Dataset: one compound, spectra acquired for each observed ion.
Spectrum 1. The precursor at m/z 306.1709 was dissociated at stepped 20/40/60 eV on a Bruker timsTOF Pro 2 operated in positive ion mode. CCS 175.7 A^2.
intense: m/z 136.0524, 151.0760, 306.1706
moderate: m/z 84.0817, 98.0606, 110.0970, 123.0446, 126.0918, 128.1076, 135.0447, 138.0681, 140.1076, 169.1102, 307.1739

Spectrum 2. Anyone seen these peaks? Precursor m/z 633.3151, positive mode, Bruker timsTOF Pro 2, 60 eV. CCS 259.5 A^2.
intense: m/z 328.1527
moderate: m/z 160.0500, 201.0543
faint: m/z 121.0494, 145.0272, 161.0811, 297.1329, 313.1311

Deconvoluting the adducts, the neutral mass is 305.1636 from 306.1709 as [M+H]+; 305.1629 from 633.3151 as [2M+Na]+.
1. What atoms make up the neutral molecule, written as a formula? C17H23NO4
2. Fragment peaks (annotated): from the [M+H]+ precursor, 151.0760 C9H11O2+, 140.1076 C8H14NO+, 138.0681 C8H10O2+, 136.0524 C8H8O2+, 128.1076 C7H14NO+
3. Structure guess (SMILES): COc1cc(C)ccc1OCC(=O)N1CCOC(C2CC2)C1
